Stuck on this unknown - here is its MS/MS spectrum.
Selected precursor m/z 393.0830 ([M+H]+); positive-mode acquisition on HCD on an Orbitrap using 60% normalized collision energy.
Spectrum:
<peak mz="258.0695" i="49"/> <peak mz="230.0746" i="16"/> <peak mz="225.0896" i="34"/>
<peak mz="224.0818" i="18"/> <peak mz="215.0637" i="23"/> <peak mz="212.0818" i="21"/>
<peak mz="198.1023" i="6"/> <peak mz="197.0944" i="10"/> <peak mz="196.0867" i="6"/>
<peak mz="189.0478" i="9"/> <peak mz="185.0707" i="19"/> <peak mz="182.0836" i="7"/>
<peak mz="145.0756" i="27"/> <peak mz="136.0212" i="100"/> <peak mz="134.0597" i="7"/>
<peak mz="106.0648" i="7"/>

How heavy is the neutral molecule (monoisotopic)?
392.0766
Precursor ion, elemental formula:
C20H17N4OS2+
Can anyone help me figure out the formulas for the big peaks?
258.0695 C13H12N3OS+, 230.0746 C12H12N3S+, 225.0896 C13H11N3O+, 224.0818 C13H10N3O+, 215.0637 C12H11N2S+, 212.0818 C12H10N3O+, 197.0944 C12H11N3+, 136.0212 C7H6NS+
m/z 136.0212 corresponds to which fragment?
C7H6NS+
Determine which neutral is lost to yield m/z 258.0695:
C7H5NS
Top-ranked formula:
C20H16N4OS2
Sum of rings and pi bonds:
15
Detected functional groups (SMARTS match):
amide, thioether, benzene ring, pyrazole, thiazole
Structure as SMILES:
Cc1ccccc1-n1nc2c(c1NC(=O)c1nc3ccccc3s1)CSC2
Identity:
N-[2-(2-methylphenyl)-2H,4H,6H-thieno[3,4-c]pyrazol-3-yl]-1,3-benzothiazole-2-carboxamide
